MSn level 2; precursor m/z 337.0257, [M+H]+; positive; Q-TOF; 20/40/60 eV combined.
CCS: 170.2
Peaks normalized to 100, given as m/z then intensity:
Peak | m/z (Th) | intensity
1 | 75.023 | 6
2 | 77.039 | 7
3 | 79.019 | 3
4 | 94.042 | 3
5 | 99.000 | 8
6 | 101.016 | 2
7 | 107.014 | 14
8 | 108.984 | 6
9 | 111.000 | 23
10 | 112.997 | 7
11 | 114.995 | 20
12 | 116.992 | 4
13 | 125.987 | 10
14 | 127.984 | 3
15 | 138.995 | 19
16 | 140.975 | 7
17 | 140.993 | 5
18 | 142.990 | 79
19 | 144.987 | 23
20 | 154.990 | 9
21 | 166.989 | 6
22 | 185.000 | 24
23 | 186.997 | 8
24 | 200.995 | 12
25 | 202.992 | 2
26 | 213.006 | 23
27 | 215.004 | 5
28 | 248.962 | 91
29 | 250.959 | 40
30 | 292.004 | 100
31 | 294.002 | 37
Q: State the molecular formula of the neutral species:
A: C11H13ClN2O6S
Q: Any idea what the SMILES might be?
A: c1cc(S(=O)(=O)N(C)CC(N)=O)cc(Cl)c1OCC(=O)O
